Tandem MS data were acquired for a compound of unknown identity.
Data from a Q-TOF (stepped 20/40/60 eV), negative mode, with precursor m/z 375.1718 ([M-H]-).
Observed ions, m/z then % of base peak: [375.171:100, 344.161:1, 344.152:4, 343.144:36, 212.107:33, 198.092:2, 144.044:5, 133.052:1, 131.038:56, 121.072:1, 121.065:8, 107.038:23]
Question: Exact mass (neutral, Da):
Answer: 376.1787
Question: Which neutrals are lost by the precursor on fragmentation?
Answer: CH4O (methanol) to 343.144
Question: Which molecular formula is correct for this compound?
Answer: C23H24N2O3
Question: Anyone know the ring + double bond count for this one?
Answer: 13
Question: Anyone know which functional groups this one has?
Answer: amide, methoxy, benzene ring, pyridine
Question: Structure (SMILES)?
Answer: c1cc(C)c(Oc2ccc(CNC(=O)c3ccccc3COC)cn2)cc1C
